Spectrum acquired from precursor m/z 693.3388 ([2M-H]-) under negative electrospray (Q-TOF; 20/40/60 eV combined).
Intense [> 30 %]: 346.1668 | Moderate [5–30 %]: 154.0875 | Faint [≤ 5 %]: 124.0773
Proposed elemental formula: C19H25NO5
What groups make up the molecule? carboxylic acid, amide, methoxy, benzene ring
Top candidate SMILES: COc1cccc(C(C)(CC(=O)O)NC(=O)C2CC23CCOCC3)c1
